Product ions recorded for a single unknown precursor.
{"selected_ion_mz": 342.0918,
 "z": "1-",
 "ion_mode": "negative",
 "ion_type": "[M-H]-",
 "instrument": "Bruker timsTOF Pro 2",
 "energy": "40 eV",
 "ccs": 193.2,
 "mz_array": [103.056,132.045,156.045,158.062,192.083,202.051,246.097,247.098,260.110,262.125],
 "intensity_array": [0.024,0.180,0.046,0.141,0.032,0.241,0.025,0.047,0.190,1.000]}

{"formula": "C19H18ClNO3", "groups": "carboxylic acid, amide, benzene ring, aryl chloride", "smiles": "c1(Cl)cc(C)c(C)cc1C(=O)Nc1ccc(C2CC2C(=O)O)cc1"}
